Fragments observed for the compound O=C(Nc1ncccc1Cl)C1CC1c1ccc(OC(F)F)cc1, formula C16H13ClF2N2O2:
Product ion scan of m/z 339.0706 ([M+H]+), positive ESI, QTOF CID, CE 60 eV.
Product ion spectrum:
93.0450 / 0.23 <C5H5N2+>, 94.0527 / 0.10 <C5H6N2+>, 105.0702 / 0.35 <C8H9+>, 111.9951 / 0.36 <C5H3ClN+>, 115.0545 / 1.00 <C9H7+>, 129.0217 / 0.97 <C5H6ClN2+>, 133.0651 / 0.56 <C9H9O+>, 143.0498 / 0.56, 161.0605 / 0.15 <C10H9O2+>
